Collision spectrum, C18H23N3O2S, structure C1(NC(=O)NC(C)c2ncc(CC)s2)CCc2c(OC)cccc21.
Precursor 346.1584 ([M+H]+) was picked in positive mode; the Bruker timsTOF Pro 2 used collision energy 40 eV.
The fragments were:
87.027 3
91.055 8 C7H7+
117.071 3 C9H9+
125.030 3 C6H7NS+
140.054 100 C7H10NS+
142.050 5
147.081 33 C10H11O+
